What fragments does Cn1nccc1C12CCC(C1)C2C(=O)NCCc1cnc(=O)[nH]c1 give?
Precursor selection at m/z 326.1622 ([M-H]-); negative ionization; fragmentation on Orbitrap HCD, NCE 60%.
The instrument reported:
#1 mz=41.9981 | relInt=100
#2 mz=54.0344 | relInt=2
#3 mz=81.0453 | relInt=4
#4 mz=82.0293 | relInt=21
#5 mz=93.0453 | relInt=6
#6 mz=94.0294 | relInt=3
#7 mz=95.0609 | relInt=13
#8 mz=108.0324 | relInt=22
#9 mz=109.0402 | relInt=12
#10 mz=119.0246 | relInt=2
#11 mz=121.0402 | relInt=54
#12 mz=138.0667 | relInt=13
#13 mz=145.0764 | relInt=7
#14 mz=159.0922 | relInt=3
#15 mz=161.1077 | relInt=13
